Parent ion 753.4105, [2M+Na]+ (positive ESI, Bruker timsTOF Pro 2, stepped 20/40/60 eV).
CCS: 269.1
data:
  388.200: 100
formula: C22H27N3O2
precursor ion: C44H54N6NaO4+
fragments: 388.200 C22H27N3NaO2+
